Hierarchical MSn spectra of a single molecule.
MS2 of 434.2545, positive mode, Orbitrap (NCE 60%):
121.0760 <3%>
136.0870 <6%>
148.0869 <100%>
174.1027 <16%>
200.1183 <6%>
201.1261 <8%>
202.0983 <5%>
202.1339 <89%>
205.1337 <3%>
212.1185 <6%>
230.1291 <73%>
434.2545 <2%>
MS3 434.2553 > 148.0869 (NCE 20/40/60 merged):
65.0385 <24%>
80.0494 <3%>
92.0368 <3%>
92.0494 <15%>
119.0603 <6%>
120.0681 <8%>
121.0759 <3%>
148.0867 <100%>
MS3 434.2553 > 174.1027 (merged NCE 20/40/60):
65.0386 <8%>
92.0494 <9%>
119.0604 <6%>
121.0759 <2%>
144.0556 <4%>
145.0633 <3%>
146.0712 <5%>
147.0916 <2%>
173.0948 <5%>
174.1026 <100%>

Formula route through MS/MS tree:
C25H32N5O2+ -(C17H22N2O2)-> C8H10N3+
C25H32N5O2+ -(C15H20N2O2)-> C10H12N3+
Question: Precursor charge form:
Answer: [M+H]+
Question: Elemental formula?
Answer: C25H31N5O2
Question: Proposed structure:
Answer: CC(=O)c1ccc(N2CCN(C(=O)C3CCN(c4cc5c(nn4)CCC5)CC3)CC2)cc1
